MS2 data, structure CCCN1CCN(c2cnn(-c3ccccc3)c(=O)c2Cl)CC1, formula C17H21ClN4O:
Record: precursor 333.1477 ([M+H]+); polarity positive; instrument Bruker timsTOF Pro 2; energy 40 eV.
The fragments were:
high (>30%): 77.039 248.059 333.148
mid (5-30%): 86.097 92.050 98.097 105.045 134.074 198.043 220.041 226.098 234.044 254.118 255.125 260.060 267.126 291.102 296.164 331.133
low (<5%): 155.001
